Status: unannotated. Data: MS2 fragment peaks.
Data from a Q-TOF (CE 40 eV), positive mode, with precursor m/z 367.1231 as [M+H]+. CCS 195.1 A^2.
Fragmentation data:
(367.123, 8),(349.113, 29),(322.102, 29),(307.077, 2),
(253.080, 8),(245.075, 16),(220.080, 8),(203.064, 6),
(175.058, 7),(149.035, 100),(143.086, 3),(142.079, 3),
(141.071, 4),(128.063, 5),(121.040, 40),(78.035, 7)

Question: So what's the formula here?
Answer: C19H18N4O2S
Question: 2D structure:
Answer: c1(C(N)=O)ccc(C(=O)Nc2nc(-c3ccccc3)c(C(C)C)s2)cn1
